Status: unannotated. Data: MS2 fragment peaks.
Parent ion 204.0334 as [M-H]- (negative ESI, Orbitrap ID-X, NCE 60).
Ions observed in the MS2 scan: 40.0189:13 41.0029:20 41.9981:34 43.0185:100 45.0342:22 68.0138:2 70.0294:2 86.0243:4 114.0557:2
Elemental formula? C7H11NO4S. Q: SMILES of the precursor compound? O=C(O)C1CSCN1C(=O)OCC.
